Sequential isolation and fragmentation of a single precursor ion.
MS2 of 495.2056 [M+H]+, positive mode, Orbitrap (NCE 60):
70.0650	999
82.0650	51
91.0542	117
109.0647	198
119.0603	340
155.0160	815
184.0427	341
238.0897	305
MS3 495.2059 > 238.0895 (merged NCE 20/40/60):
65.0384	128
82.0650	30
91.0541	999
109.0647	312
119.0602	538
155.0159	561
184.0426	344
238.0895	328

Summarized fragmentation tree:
C26H31N4O4S+ -(C14H15N3O2)-> C12H16NO2S+
Q: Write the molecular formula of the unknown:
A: C26H30N4O4S
Q: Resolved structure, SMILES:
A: Cc1ccc(S(=O)(=O)N2CCCC(C(=O)N3CCCC3c3nc(-c4ccccc4C)no3)C2)cc1
Q: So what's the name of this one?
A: 1-(4-METHYLBENZENESULFONYL)-3-{2-[3-(2-METHYLPHENYL)-1,2,4-OXADIAZOL-5-YL]PYRROLIDINE-1-CARBONYL}PIPERIDINE
